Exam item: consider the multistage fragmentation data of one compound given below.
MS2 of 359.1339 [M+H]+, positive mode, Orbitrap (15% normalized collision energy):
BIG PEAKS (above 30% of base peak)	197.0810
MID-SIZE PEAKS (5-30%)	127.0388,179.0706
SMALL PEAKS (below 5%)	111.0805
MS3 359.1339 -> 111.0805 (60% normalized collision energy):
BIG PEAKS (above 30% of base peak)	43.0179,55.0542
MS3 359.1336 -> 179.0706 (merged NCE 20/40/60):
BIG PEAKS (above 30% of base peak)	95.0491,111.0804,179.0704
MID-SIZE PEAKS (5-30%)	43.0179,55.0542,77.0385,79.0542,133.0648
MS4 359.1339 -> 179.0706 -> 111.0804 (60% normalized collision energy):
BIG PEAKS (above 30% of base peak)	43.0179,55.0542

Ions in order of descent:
C16H23O9+ -(C9H12O8)-> C7H11O+
C16H23O9+ -(C6H12O6)-> C10H11O3+ -(C3O2)-> C7H11O+
Candidate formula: C16H22O9. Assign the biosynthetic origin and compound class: Terpenoids; Monoterpenoids. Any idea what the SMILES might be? C=CC1C(OC2OC(CO)C(O)C(O)C2O)OC=C2C(=O)OCCC21. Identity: Sweroside.
